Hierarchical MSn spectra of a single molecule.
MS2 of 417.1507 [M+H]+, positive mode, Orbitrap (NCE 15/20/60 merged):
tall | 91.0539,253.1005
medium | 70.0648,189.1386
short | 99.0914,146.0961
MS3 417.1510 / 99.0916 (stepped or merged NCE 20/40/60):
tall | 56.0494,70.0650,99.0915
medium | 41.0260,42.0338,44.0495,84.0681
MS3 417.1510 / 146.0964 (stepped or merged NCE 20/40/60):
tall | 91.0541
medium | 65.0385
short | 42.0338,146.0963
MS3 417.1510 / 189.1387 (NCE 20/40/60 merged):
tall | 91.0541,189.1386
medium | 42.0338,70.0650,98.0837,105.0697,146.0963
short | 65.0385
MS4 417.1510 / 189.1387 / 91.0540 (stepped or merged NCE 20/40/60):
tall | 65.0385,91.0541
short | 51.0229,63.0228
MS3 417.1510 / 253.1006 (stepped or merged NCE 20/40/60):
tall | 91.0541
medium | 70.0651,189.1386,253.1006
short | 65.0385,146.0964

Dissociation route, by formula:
C19H22FN6O2S+, minus C14H11FN4O2S gives C5H11N2+
C19H22FN6O2S+, minus C7H5FN4 gives C12H17N2O2S+
Based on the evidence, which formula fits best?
C19H21FN6O2S
Give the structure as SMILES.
O=S(=O)(Cc1ccccc1)N1CCN(Cc2nnnn2-c2cccc(F)c2)CC1
